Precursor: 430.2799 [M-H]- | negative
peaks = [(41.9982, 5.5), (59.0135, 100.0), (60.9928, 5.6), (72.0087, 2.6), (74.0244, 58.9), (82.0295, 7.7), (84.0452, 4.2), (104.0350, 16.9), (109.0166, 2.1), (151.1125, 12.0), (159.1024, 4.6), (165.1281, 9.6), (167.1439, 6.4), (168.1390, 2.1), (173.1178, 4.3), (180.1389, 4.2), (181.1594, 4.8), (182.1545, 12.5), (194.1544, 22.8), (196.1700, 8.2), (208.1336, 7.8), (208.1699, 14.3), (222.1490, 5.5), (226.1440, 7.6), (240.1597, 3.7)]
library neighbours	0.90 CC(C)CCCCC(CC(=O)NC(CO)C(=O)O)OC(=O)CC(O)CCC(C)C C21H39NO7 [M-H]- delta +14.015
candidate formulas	C22H41NO7 (-2.6 ppm), C18H37F4N5O2 (-2.7 ppm), C19H41F3N3O2P (-3.9 ppm), C16H39F2N7O2S (+4.1 ppm), C23H45NO2S2 (-4.6 ppm); 17 CHNOPSFCl formulas within 5 ppm
formula	C22H41NO7
fragments	208.1699 C13H22NO-, 194.1544 C12H20NO-, 104.0350 C3H6NO3-, 74.0244 C2H4NO2-, 59.0135 C2H3O2-
diagnostic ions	74.0244 = glycinate, 59.0135 = acetate or sugar cross-ring ion
class	Amino acids, peptides, and analogues
smiles	CCC(C)CCC(O)CC(=O)OC(CCCCC(C)C)CC(=O)NC(CO)C(=O)O
instrument	Orbitrap ID-X
collision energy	60% (normalized)
